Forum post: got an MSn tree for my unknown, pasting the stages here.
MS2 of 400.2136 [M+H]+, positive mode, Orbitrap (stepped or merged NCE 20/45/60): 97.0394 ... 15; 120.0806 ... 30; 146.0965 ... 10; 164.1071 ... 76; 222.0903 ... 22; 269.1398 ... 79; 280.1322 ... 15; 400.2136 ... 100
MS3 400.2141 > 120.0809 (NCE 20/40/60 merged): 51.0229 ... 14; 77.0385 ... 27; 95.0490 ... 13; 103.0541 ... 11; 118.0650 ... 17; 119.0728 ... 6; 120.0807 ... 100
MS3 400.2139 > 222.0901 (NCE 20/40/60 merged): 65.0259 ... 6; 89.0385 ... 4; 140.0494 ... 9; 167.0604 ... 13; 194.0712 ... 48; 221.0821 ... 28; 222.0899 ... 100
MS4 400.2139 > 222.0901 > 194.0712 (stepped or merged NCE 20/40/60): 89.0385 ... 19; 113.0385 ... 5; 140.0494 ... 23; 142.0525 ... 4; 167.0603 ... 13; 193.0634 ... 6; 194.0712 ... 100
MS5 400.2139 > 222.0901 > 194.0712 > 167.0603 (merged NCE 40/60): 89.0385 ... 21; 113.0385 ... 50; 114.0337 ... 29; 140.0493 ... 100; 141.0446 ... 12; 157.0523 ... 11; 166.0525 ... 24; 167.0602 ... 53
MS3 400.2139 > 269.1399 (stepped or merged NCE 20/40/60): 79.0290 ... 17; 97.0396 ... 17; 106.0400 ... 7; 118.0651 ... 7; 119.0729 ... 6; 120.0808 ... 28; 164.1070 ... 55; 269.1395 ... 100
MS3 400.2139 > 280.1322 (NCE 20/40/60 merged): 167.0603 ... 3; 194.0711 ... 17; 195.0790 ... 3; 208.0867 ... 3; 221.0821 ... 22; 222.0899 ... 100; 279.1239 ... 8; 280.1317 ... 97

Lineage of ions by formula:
C24H26N5O+ -(C16H16N4O)-> C8H10N+
C24H26N5O+ -(C8H10N)-> C16H16N4O+
Q: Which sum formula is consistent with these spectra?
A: C24H25N5O
Q: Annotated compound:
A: N-(3,5-DIMETHYLPHENYL)-2-[4-(MORPHOLIN-4-YL)PHENYL]IMIDAZO[1,2-A]PYRAZIN-3-AMINE
Q: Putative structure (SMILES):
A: Cc1cc(C)cc(Nc2c(-c3ccc(N4CCOCC4)cc3)nc3cnccn23)c1
